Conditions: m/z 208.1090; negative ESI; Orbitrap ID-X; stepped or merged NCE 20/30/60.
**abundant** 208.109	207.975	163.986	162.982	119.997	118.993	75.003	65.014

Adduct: [M-H]-
Formula: C10H15N3O2
Smiles: COC(=O)c1cnc(C2CCNCC2)[nH]1
